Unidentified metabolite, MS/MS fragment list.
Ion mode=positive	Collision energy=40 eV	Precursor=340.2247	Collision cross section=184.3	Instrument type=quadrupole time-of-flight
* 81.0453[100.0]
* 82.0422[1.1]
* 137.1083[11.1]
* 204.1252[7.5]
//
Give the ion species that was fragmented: [M+H]+. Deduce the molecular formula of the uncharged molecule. C18H25N7. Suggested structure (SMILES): CC(C)(C)n1cc(CN2CCC(Nc3ccc4nccn4n3)C2)cn1.
